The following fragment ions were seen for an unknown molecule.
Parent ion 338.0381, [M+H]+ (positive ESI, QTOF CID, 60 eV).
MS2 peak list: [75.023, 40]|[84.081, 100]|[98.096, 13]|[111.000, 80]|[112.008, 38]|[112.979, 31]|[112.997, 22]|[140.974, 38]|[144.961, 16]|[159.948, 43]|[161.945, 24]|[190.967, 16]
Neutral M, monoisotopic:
337.0306
Annotated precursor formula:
C13H18Cl2NO3S+
State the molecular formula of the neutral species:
C13H17Cl2NO3S
Calculate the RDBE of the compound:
5
Functional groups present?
methoxy; sulfonamide; benzene ring; piperidine; aryl chloride
SMILES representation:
COc1c(S(=O)(=O)N2CCCCC2C)ccc(Cl)c1Cl
